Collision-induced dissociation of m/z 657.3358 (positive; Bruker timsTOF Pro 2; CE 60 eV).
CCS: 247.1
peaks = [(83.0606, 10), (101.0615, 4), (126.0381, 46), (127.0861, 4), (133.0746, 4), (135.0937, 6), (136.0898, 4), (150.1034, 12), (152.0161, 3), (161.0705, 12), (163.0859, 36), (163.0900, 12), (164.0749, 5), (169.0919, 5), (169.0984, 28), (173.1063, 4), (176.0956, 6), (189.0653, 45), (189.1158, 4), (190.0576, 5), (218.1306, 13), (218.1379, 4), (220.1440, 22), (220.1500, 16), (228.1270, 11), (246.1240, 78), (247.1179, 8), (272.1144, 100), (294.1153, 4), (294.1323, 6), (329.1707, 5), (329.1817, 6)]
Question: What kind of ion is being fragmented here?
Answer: [2M+H]+
Question: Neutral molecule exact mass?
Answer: 328.1648
Question: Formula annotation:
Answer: C16H20N6O2
Question: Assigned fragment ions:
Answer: 218.1306 C12H16N3O+; 189.1158 C10H13N4+; 176.0956 C8H10N5+; 169.0984 C8H13N2O2+; 150.1034 C8H12N3+; 136.0898 C7H10N3+; 135.0937 C8H11N2+; 83.0606 C4H7N2+
Question: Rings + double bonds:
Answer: 10
Question: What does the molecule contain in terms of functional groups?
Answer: amide; lactam; imidazole; pyrazole
Question: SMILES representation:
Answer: Cn1ccnc1C1C(C(=O)Nc2cn[nH]c2)CCC(=O)N1C1CC1
